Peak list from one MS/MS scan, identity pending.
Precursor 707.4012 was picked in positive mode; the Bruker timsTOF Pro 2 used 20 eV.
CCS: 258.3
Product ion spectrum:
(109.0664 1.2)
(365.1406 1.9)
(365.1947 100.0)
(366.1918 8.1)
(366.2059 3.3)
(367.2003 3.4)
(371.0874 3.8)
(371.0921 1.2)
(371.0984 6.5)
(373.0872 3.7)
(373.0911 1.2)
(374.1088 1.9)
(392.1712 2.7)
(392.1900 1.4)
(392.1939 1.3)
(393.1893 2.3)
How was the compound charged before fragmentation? [2M+Na]+. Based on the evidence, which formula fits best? C19H26N4O2. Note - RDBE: 9. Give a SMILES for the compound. CCOC1CCCN(C(=O)NCCc2ccn(-c3ccccc3)n2)C1. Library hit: 3-ethoxy-N-[2-(1-phenyl-1H-pyrazol-3-yl)ethyl]piperidine-1-carboxamide.
